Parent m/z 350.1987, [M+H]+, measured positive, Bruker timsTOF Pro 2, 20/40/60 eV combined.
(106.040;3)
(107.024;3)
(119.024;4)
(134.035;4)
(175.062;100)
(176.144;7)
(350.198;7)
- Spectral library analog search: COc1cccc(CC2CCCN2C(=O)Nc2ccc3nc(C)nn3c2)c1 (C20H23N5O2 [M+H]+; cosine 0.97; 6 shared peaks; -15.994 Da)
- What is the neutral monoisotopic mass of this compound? 349.1903
- Candidate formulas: C20H23N5O (+3.3 ppm), C11H26F3N5O4 (-6.5 ppm), C17H29F2NO2S (+7.8 ppm); 27 CHNOPSFCl formulas within 10 ppm
- Deduce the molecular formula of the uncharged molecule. C20H23N5O
- Double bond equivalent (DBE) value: 12
- Which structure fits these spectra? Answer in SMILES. Cc1nc2ccc(NC(=O)N3C(C)CC(c4ccccc4)C3C)cn2n1
